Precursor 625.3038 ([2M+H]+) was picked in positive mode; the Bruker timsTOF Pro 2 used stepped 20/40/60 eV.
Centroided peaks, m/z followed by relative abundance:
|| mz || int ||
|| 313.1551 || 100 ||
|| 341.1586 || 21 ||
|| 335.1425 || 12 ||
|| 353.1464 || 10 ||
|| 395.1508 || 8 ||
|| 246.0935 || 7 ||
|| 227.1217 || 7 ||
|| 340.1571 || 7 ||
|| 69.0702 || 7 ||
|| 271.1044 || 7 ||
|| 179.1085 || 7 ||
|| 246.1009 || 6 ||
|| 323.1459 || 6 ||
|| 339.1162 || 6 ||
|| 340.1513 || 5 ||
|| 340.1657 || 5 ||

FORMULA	C18H20N2O3
PRECURSOR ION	C36H41N4O6+
SMILES	CC(C)=CC1C(C(=O)Nc2ccc3c(c2)C(=O)NC3=O)C1(C)C
NAME	N-(1,3-dioxo-2,3-dihydro-1H-isoindol-5-yl)-2,2-dimethyl-3-(2-methylprop-1-en-1-yl)cyclopropane-1-carboxamide
